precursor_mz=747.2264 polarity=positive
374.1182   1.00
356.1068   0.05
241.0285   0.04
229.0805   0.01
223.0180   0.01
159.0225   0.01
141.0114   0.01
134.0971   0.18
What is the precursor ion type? [2M+H]+. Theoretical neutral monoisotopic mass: 373.1096. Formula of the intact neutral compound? C18H19N3O4S. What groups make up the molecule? carboxylic acid; amide; lactam; benzene ring; thiazole. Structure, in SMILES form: O=C1CC(C(=O)NCc2nc(C(=O)O)cs2)CN1c1cccc(C)c1C. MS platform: Bruker timsTOF Pro 2. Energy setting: stepped 20/40/60 eV. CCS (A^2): 258.3.
